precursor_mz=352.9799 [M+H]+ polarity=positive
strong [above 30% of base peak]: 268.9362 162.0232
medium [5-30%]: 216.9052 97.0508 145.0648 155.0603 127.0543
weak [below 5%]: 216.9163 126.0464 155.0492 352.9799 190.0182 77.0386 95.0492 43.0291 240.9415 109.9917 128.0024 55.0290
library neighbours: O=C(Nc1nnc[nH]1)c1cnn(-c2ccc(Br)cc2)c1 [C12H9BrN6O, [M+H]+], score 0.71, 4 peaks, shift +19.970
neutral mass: 351.9727
formula: C13H10BrClN4O
precursor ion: C13H11BrClN4O+
fragments: 268.9362 C11H7BrClO+, 162.0232 C10H7Cl+, 97.0508 C3H5N4+
diagnostic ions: 77.0386 = phenyl
smiles: Clc1cc(Br)ccc1-c1ccc(CNc2ncn[nH]2)o1
name: N-{[5-(4-bromo-2-chlorophenyl)furan-2-yl]methyl}-1H-1,2,4-triazol-3-amine
instrument: Orbitrap ID-X, MSn scans merged into one pseudo-MS2
collision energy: merged NCE 15/20/40/60
